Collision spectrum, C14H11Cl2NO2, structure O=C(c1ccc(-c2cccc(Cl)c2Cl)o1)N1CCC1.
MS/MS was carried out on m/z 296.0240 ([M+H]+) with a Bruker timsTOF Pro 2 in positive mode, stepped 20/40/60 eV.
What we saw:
182.977:100 296.024:56 238.967:55 148.008:19 113.039:6
CCS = 163.0
